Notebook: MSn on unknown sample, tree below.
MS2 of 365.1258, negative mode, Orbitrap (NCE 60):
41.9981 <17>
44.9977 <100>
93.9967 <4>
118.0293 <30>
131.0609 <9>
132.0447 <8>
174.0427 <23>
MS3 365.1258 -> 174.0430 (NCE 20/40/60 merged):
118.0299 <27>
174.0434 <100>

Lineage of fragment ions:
C19H17N4O4- -(C10H11N2O2)-> C9H6N2O2-
ADDUCT	[M+HCOO]-
FORMULA	C18H16N4O2
SMILES	Cn1c(CNC(=O)Cc2noc3ccccc23)nc2ccccc21
